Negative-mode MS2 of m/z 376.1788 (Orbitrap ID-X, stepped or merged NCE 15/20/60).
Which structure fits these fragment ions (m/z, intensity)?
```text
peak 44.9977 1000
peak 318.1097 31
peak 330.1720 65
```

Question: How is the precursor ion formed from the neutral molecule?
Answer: [M+HCOO]-
Question: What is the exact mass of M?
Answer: 331.1808
Question: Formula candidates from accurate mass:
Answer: C17H22FN5O (-0.7 ppm), C20H21N5 (+2.7 ppm), C16H29NO4S (-3.4 ppm), C12H25N7O2S (+4.7 ppm); 13 CHNOPSFCl formulas within 5 ppm
Question: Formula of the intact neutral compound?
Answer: C17H22FN5O
Question: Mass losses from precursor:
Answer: CH2O2 (formic acid from the adduct) to 330.1720
Question: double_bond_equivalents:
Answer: 9
Question: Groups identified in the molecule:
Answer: aniline nitrogen, urea, benzene ring, pyrimidine, aryl fluoride
Question: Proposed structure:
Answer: Cc1nccc(CNC(=O)NC(C)c2cc(F)ccc2N(C)C)n1
